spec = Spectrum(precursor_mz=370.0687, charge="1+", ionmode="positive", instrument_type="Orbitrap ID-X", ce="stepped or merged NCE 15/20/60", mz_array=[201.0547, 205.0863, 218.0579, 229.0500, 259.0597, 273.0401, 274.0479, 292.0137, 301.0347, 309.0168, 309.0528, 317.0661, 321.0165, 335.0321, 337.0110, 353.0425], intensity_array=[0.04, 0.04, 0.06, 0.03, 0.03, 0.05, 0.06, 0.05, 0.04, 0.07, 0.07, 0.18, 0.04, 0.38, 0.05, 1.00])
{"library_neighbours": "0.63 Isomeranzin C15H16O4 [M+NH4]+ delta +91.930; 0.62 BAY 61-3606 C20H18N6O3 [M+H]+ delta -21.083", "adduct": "[M+NH4]+", "neutral_mass": "352.0350", "candidate_formulas": "C11H9F4N4O3P (+0.1 ppm), C16H13ClO7 (-0.3 ppm), C10H5F5N6O3 (+1.5 ppm), C10H22ClO5PS2 (+4.0 ppm); 78 CHNOPSFCl formulas within 5 ppm", "formula": "C16H13ClO7", "fragments": "353.0425 C16H14ClO7+; 337.0110 C15H10ClO7+; 335.0321 C16H12ClO6+; 317.0661 C16H13O7+; 309.0528 C15H14ClO5+; 309.0168 C14H10ClO6+; 292.0137 C14H9ClO5+; 273.0401 C14H9O6+", "class": "Phenylpropanoids and polyketides > Isocoumarins and derivatives", "np_class": "Shikimates and Phenylpropanoids / Coumarins", "smiles": "COC1=C(Cl)C(C)(O)c2c(oc(=O)c3c(O)cc(OC)cc23)C1=O", "name": "(1R)-2-chloro-1,7-dihydroxy-3,9-dimethoxy-1-methylbenzo[c]chromene-4,6-dione", "reported_from": "Rhizopycnis vagum"}
